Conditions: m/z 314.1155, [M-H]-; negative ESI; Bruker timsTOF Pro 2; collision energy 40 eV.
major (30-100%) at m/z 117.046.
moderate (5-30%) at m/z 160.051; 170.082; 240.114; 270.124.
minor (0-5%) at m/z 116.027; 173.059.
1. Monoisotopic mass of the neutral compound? 315.1219
2. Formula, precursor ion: C16H16N3O4-
3. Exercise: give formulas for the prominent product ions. 270.124 C15H16N3O2-; 170.082 C8H12NO3-; 117.046 C7H5N2-
4. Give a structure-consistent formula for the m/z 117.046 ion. C7H5N2-
5. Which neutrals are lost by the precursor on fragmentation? CO2 (carbon dioxide) to 270.124
6. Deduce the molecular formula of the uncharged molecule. C16H17N3O4
7. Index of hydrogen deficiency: 10
8. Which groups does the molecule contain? carboxylic acid, amide, benzene ring, pyrrolidine, pyrazole
9. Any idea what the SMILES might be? c1cccc2[nH]nc(C(=O)N3CC4COCCC4(C(=O)O)C3)c12
